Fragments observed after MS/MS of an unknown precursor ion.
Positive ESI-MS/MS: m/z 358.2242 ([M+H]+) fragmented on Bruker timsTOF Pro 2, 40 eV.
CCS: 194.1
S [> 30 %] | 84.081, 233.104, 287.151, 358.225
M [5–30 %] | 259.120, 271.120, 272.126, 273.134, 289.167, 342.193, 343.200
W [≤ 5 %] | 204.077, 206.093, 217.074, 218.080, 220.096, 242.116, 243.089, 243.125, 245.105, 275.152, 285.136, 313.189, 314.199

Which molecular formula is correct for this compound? C19H27N5O2. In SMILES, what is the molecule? COc1cc2nc(N3CCC(CN4CCCC4)C3)nc(N)c2cc1OC.
